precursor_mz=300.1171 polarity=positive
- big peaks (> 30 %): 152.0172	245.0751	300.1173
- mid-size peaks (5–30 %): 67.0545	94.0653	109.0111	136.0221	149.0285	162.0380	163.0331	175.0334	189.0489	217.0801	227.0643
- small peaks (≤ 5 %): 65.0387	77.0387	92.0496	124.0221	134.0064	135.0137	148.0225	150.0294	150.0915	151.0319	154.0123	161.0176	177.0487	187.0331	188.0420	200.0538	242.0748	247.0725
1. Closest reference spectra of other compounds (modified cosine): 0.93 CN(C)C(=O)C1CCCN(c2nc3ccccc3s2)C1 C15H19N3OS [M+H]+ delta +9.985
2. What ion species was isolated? [M+H]+
3. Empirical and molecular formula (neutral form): C16H17N3OS
4. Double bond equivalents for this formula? 10
5. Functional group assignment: amide; benzene ring; piperidine; thiazole; alkyne
6. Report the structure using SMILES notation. C#CCNC(=O)C1CCCN(c2nc3ccccc3s2)C1
7. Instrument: Bruker timsTOF Pro 2
8. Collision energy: 20/40/60 eV combined
9. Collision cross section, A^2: 167.1
